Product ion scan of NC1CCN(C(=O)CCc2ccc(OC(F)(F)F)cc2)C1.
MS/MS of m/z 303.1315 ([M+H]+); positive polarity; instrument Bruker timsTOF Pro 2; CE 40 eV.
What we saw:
68.0494 | 3 C4H6N+
70.0657 | 52 C4H8N+
87.0920 | 35 C4H11N2+
103.0543 | 13 C8H7+
109.0446 | 4
123.0587 | 3
175.0370 | 100 C8H6F3O+
189.0534 | 27 C9H8F3O+
286.1014 | 2
Collision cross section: 164.2
